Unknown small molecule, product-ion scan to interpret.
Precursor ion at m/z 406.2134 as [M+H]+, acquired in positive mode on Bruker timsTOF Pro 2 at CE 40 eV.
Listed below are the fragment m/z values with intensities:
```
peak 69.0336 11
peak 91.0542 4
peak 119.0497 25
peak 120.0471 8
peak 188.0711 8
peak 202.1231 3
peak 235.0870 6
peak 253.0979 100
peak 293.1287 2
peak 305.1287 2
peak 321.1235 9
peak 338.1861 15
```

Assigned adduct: [M+H]+. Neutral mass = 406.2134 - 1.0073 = 405.2061 Da.
With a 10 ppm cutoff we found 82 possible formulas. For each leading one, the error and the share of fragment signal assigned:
C24H27N3O3 +2.2 ppm, 96%
C20H31F3NO2P +4.1 ppm, 92%
C19H28ClN7O +4.3 ppm, 93%
C18H28N7O2P +4.7 ppm, 93%
best_formula=C24H27N3O3 ppm_error=+2.2 rdbe=13
The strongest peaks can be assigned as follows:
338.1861 C20H24N3O2+, loss of C4H4O
321.1235 C19H17N2O3+, loss of piperidine (C5H11N)
253.0979 C15H13N2O2+, loss of C9H15NO
119.0497 C8H7O+, loss of C16H21N3O2
69.0336 C4H5O+, loss of C20H23N3O2
The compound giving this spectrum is 3-cyclopropaneamido-N-{[3-(piperidine-1-carbonyl)phenyl]methyl}benzamide, C24H27N3O3, SMILES c1ccc(CNC(=O)c2cccc(NC(=O)C3CC3)c2)cc1C(=O)N1CCCCC1.
